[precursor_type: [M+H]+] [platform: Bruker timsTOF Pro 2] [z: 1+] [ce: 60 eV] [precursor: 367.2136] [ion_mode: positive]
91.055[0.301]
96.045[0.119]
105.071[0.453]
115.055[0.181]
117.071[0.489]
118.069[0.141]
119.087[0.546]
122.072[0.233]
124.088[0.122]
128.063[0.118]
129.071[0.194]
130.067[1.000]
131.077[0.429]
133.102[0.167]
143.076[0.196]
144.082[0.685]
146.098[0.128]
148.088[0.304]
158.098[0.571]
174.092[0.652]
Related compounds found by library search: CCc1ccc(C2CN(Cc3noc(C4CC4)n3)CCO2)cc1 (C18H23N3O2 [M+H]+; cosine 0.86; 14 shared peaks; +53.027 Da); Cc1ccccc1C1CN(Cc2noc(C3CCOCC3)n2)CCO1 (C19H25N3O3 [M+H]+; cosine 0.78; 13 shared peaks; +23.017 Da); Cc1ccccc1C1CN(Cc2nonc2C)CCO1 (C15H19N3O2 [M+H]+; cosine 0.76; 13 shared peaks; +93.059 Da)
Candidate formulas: C21H26N4O2 (+2.0 ppm), C19H31N2O3P (-2.5 ppm), C17H31FO7 (+2.6 ppm), C21H34OS2 (+3.3 ppm), C15H31ClN4O4 (+8.0 ppm); 42 CHNOPSFCl formulas within 10 ppm
What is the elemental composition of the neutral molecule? C21H26N4O2
What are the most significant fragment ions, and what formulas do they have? 174.092 C11H12NO+; 158.098 C11H12N+; 144.082 C10H10N+; 130.067 C9H8N+; 119.087 C9H11+
IHD? 11
Tentative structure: CCc1ccc(C2CN(Cc3cc(-c4cnn(C)c4C)no3)CCO2)cc1
Which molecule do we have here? 4-{[3-(1,5-dimethyl-1H-pyrazol-4-yl)-1,2-oxazol-5-yl]methyl}-2-(4-ethylphenyl)morpholine
